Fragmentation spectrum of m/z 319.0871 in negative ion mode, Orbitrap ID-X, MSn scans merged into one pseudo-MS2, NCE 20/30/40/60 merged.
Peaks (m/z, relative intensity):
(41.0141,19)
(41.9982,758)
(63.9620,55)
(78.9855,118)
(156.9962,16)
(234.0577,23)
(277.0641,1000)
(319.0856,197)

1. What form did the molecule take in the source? [M-H]-
2. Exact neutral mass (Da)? 320.0943
3. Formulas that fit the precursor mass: C14H16N4O3S (+0.2 ppm), C12H10F2N8O (-0.6 ppm), C7H22ClN6O2PS (-2.3 ppm), C9H17ClN8OS (+2.9 ppm), C8H19Cl2FN6O2 (+4.1 ppm); 38 CHNOPSFCl formulas within 5 ppm
4. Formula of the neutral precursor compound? C14H16N4O3S
5. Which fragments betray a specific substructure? 41.9982 = cyanate
6. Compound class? Substituted pyrroles
7. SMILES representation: Cc1cc(-n2cccc2)c(S(C)(=O)=O)cc1C(=O)N=C(N)N
8. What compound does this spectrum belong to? Eniporide
